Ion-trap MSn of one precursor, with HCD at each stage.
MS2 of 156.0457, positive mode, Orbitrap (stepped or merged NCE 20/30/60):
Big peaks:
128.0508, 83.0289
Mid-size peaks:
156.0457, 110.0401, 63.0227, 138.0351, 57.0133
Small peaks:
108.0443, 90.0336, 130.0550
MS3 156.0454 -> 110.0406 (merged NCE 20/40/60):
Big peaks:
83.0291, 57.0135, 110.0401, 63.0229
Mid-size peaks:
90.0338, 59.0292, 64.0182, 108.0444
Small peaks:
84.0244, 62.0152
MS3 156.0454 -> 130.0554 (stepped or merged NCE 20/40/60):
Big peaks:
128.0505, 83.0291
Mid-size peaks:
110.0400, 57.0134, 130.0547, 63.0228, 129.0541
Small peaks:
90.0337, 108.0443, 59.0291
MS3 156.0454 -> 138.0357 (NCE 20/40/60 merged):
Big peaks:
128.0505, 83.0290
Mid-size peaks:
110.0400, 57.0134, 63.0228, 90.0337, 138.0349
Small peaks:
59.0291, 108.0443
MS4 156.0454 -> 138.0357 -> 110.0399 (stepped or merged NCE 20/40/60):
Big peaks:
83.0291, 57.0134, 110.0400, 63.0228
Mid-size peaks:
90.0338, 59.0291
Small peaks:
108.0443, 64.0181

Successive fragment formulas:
C7H7FNO2+ -(CH2O2)-> C6H5FN+
C7H7FNO2+ -(H2O)-> C7H5FNO+ -(CO)-> C6H5FN+
{"adduct": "[M+H]+", "formula": "C7H6FNO2", "smiles": "O=C(O)Cc1ccc(F)cn1", "name": "2-(5-FLUOROPYRIDIN-2-YL)ACETIC ACID"}
